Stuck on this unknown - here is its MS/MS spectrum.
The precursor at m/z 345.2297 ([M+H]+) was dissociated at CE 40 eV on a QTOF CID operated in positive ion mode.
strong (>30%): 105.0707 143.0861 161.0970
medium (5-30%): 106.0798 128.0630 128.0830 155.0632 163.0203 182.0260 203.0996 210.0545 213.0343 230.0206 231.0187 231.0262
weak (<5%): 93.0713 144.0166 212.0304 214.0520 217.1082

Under [M+H]+, neutral M equals 345.2297 - 1.0073 = 344.2224 Da.
Candidate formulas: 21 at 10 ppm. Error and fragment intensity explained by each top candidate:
C12H28N10S +1.5 ppm, 55%
C10H30FN8O2P +3.2 ppm, 42%
C19H28N4O2 +3.5 ppm, 73%
C14H26F2N8 -7.0 ppm, 70%
C12H25FN10O +8.0 ppm, 65%
Top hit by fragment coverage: C19H28N4O2 [+3.5 ppm, RDBE 8]
Fragments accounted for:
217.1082 C11H13N4O+, loss of C8H16O
161.0970 C11H13O+, loss of C8H16N4O
143.0861 C11H11+, loss of C8H18N4O2
128.0830 C5H10N3O+, loss of C14H19NO
128.0630 C10H8+, loss of C9H21N4O2
106.0798 C8H10+, loss of C11H19N4O2
105.0707 C8H9+, loss of C11H20N4O2
Annotated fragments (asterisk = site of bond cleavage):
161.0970 *C(=O)CCCc1ccc(C)cc1
128.0830 *c1noc(CN(C)C)n1
106.0798 *Cc1ccc(C)cc1
105.0707 *Cc1ccc(C)cc1
Structure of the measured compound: N-(2-{5-[(dimethylamino)methyl]-1,2,4-oxadiazol-3-yl}propan-2-yl)-4-(4-methylphenyl)butanamide, C19H28N4O2, c1(CCCC(=O)NC(C)(C)c2noc(CN(C)C)n2)ccc(C)cc1.
